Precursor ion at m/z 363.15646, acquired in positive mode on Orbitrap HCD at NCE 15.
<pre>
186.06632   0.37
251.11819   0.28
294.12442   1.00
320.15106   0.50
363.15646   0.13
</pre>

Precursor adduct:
[M+H]+
Formula:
C19H18N6O2
Fragmentation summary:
320.15106 C18H18N5O+, 294.12442 C17H16N3O2+, 251.11819 C16H15N2O+, 186.06632 C10H8N3O+
RDBE:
14
Structure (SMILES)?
NC(=O)N1CCc2cc(NC(=O)c3ccccc3Cn3cncn3)ccc21
